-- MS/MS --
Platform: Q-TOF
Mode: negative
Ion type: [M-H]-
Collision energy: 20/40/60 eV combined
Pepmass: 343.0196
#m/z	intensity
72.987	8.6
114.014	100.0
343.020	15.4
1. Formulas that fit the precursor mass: C13H14Cl2N4OS (+1.0 ppm), C9H9FN8O2S2 (-1.5 ppm), C14H11F2O6P (+2.2 ppm); 137 CHNOPSFCl formulas within 10 ppm
2. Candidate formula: C13H14Cl2N4OS
3. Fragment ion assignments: 114.014 C3H4N3S-
4. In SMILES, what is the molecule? Cc1nnc(NC(=O)NC(C)(C)c2ccc(Cl)c(Cl)c2)s1
